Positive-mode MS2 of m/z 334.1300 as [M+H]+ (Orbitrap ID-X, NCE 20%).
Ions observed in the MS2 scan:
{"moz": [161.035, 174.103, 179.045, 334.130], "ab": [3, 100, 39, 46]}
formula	C18H15N5O2
smiles	Cc1ccn(-c2cccc(NC(=O)c3cc(-c4ccoc4)n[nH]3)c2)n1
